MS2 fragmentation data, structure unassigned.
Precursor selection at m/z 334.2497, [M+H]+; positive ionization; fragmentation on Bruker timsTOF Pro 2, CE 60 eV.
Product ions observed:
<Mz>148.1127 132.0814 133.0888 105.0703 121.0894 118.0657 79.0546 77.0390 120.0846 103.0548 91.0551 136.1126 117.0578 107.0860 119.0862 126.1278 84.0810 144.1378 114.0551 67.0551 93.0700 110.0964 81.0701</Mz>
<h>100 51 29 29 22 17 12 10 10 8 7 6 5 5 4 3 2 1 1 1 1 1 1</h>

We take [M+H]+, so the intact neutral weighs 334.2497 - 1.0073 = 333.2424 Da.
Formula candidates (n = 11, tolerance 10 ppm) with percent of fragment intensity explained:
C19H31N3O2 +2.4 ppm, 92%
C14H29F2N7 -8.5 ppm, 26%
C24H31N -9.7 ppm, 92%
NOTE: C19H31N3O2 and C24H31N tie on coverage -> reporting C19H31N3O2 (+2.4 ppm, RDBE 6)
Taking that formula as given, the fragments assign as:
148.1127 C10H14N+, loss of C9H18N2O2
133.0888 C9H11N+, loss of C10H21N2O2
132.0814 C9H10N+, loss of C10H22N2O2
121.0894 C8H11N+, loss of C11H21N2O2
118.0657 C8H8N+, loss of C11H24N2O2
105.0703 C8H9+, loss of C11H23N3O2
79.0546 C6H7+, loss of C13H25N3O2
Parts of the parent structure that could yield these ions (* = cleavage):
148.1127 *Cc1ccc(C)cc1N(C)C
133.0888 *c1ccc(C)cc1N(C)C
132.0814 *c1ccc(C)cc1N(C)C
105.0703 *Cc1ccc(C)cc1*
Pretty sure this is N-{[2-(dimethylamino)-4-methylphenyl]methyl}-4-ethyl-4-(hydroxymethyl)piperidine-1-carboxamide, C19H31N3O2, SMILES CCC1(CO)CCN(C(=O)NCc2ccc(C)cc2N(C)C)CC1.
